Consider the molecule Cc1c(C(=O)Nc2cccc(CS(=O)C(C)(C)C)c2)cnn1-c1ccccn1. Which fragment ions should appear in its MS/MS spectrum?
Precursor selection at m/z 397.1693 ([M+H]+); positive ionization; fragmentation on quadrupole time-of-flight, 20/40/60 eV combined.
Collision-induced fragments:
#1 78.034,6% [C5H4N+]
#2 104.050,2% [C7H6N+]
#3 132.045,50% [C8H6NO+]
#4 145.041,6%
#5 184.051,4% [C10H6N3O+]
#6 186.067,77% [C10H8N3O+]
#7 291.125,45% [C17H15N4O+]
#8 341.108,100% [C17H17N4O2S+]
CCS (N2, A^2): 215.6
